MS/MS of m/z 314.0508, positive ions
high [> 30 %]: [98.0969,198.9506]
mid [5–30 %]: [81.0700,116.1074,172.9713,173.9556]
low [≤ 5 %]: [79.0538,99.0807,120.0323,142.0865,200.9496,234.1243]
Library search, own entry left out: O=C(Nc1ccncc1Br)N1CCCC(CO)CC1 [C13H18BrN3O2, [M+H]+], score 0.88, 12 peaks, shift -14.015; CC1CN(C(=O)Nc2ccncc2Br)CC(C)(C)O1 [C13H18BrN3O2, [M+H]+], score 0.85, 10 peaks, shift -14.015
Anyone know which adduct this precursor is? [M+H]+
So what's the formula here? C12H16BrN3O2
Which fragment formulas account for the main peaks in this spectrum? 198.9506 C6H4BrN2O+, 172.9713 C5H6BrN2+, 98.0969 C6H12N+
What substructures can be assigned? alcohol; urea; pyridine; pyrrolidine; aryl bromide
Compound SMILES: c1(Br)cnccc1NC(=O)N1CCC(C(C)O)C1
Which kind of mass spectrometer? Bruker timsTOF Pro 2
CE: 40 eV
Collision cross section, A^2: 165.2
